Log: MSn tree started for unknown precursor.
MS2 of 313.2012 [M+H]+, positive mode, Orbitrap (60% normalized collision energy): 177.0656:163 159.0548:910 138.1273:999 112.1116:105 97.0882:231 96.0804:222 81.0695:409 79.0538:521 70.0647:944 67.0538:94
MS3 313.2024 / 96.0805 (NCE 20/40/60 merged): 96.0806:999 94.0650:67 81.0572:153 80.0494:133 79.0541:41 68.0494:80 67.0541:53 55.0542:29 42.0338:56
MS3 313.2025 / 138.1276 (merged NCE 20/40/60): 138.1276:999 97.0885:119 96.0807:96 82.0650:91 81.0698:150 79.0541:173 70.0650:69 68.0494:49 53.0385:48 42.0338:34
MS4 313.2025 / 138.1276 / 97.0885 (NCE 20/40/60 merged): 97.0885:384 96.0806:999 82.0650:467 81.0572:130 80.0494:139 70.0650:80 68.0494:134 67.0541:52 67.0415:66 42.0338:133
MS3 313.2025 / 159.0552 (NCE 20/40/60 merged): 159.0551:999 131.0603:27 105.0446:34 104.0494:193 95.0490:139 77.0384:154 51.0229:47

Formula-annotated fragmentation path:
C18H25N4O+, minus C12H15N3O gives C6H10N+
C18H25N4O+, minus C9H9N3O gives C9H16N+, minus C3H5 gives C6H11N+
C18H25N4O+, minus C9H18N2 gives C9H7N2O+
- Give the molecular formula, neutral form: C18H24N4O
- Predicted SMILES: n1(C)nc(C(=O)NC2CC3CCCC(C2)N3C)c2ccccc21
- So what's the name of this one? exo-Granisetron
